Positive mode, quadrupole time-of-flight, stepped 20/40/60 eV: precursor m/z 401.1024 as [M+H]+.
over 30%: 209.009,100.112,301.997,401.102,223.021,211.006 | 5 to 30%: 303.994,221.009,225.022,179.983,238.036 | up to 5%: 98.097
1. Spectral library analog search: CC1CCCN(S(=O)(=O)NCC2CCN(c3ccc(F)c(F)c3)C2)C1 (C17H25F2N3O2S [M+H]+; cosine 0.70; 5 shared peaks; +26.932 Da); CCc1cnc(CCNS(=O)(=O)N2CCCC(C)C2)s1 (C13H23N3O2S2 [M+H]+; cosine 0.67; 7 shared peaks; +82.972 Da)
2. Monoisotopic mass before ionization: 400.0948
3. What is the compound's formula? C14H20ClF3N4O2S
4. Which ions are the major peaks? 301.997 C8H8ClF3N3O2S+; 238.036 C8H8ClF3N3+; 221.009 C8H5ClF3N2+; 179.983 C6H2ClF3N+; 100.112 C6H14N+
5. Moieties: sulfonamide; pyridine; trifluoromethyl; aryl chloride
6. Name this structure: N-(2-{[3-chloro-5-(trifluoromethyl)pyridin-2-yl]amino}ethyl)azepane-1-sulfonamide
7. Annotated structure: FC(F)(F)c1cnc(NCCNS(=O)(=O)N2CCCCCC2)c(Cl)c1
